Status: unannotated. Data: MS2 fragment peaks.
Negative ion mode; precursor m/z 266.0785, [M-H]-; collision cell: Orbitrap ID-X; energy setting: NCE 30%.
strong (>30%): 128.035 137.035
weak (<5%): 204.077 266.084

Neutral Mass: 267.0855
Precursor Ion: C11H12N3O5-
Formula: C11H13N3O5
Rdbe: 7
Class: Organic acids and derivatives > Carboxylic acids and derivatives > Amino acids, peptides, and analogues
Smiles: NC(CCC(=O)Nc1ccc([N+](=O)[O-])cc1)C(=O)O
